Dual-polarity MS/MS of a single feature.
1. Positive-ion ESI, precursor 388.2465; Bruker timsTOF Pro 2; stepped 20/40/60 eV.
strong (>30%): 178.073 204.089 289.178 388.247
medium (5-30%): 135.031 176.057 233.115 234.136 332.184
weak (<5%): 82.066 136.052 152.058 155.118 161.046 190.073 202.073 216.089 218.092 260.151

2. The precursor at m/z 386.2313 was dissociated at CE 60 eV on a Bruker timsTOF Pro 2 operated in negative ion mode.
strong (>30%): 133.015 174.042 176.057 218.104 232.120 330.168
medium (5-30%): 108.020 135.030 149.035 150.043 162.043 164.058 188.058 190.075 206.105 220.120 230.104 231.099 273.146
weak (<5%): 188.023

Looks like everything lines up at 387.2392 from 388.2465 as [M+H]+; 387.2386 from 386.2313 as [M-H]- neutral.
Question: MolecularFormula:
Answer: C19H29N7O2
Question: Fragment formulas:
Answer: from the [M+H]+ precursor, 332.184 C15H22N7O2+, 289.178 C14H21N6O+, 233.115 C10H13N6O+, 204.089 C9H10N5O+, 178.073 C7H8N5O+
Question: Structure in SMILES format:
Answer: CC(C)(C)n1ncc2c(=O)[nH]c(N3CCN(CC(=O)N4CCCC4)CC3)nc21
